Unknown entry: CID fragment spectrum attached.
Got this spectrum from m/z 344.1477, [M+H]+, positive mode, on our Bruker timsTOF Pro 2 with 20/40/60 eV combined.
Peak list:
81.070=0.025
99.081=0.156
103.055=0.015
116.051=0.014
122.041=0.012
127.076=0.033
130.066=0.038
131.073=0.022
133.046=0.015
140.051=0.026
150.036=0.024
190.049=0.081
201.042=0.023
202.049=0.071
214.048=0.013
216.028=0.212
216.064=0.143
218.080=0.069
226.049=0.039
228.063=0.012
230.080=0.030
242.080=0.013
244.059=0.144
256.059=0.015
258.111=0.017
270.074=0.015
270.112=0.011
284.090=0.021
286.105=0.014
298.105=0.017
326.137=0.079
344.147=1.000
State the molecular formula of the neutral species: C17H20F3NO3
Annotation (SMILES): c1c(OC(F)(F)F)ccc2c1CCCN2C(=O)C1CCOCC1C
